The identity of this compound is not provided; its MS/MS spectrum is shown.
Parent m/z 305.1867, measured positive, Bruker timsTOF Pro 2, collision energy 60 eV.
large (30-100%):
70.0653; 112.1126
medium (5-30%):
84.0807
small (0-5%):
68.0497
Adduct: [M+H]+
Formula: C17H24N2O3
Smiles: CCCN1CCCC1C(=O)NCCc1ccc(C(=O)O)cc1
